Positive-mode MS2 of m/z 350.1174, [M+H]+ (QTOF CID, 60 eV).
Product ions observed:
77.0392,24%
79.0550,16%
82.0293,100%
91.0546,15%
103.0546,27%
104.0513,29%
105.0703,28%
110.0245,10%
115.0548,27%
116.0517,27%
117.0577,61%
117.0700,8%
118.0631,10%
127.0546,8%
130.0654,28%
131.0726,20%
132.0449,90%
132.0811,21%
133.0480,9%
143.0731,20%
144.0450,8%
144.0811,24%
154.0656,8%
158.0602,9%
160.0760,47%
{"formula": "C16H19N3O4S", "groups": "amide; sulfonamide; benzene ring", "smiles": "Cc1cc(C(=O)N2CCCc3ccc(S(=O)(=O)N(C)C)cc32)on1"}
